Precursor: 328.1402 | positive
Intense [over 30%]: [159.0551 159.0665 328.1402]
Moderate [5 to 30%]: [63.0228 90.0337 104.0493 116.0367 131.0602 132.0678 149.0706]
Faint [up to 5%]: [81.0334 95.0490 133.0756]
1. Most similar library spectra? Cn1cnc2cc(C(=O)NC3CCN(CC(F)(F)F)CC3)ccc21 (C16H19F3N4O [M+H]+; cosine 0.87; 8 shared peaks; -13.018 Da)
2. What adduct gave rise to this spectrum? [M+H]+
3. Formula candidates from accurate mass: C16H17N5O3 (-0.7 ppm), C12H21F3N3O2P (+1.8 ppm), C10H23Cl2N7O (-3.6 ppm), C16H20ClF2N3 (+4.7 ppm); 21 CHNOPSFCl formulas within 5 ppm
4. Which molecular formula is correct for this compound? C16H17N5O3
5. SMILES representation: CN1C(=O)NC2(CCN(C(=O)c3ccc4c(c3)ncn4C)C2)C1=O
6. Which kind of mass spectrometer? Orbitrap ID-X, MSn scans merged into one pseudo-MS2
7. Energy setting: stepped or merged NCE 15/20/40/60
